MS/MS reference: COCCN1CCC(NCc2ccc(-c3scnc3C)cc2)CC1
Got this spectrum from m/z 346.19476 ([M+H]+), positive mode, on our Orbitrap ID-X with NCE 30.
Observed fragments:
MZ	abundance (%)	Ion
346.19456	9	C19H28N3OS+
188.05286	88	C11H10NS+
142.12258	100	C8H16NO+
114.09130	2	C6H12NO+
110.09638	5	C7H12N+
88.07557	5	C4H10NO+
84.08068	3	C5H10N+
59.04907	2	C3H7O+
